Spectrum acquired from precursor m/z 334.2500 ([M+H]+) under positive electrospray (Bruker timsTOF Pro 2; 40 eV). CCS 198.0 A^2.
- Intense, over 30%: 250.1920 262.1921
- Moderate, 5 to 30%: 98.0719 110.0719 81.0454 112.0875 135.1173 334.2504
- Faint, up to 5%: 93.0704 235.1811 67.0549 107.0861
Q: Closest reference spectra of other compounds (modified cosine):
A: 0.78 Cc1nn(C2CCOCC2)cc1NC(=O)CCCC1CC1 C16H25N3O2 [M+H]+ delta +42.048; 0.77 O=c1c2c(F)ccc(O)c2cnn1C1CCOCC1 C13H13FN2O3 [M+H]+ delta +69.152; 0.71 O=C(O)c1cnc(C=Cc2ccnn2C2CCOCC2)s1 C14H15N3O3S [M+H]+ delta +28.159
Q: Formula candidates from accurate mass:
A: C16H32FN3O3 (-0.1 ppm), C12H31N9S (+1.2 ppm), C19H31N3O2 (+3.3 ppm), C14H29F2N7 (-7.6 ppm); 10 CHNOPSFCl formulas within 10 ppm
Q: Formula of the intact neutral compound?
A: C19H31N3O2
Q: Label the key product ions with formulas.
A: 262.1921 C15H24N3O+; 250.1920 C14H24N3O+; 110.0719 C5H8N3+; 98.0719 C4H8N3+; 81.0454 C4H5N2+
Q: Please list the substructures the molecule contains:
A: amide; pyrazole
Q: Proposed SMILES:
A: Cc1nn(C2CCOCC2)cc1NC(=O)CCCC1CCCCC1
Q: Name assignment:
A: 4-cyclohexyl-N-[3-methyl-1-(oxan-4-yl)-1H-pyrazol-4-yl]butanamide
